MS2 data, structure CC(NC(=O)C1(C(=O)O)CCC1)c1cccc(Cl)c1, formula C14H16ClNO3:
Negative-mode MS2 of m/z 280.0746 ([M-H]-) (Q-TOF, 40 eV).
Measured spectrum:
96.0445 19 C5H6NO-
98.0597 98 C5H8NO-
102.0313 10 C4H6O3-
111.0005 26 C6H4Cl-
124.0767 100 C7H10NO-
144.0438 11 C9H6NO-
167.0275 17 C9H8ClO-
171.0616 6
200.1080 13 C13H14NO-
208.0505 17
236.0856 61 C13H15ClNO-
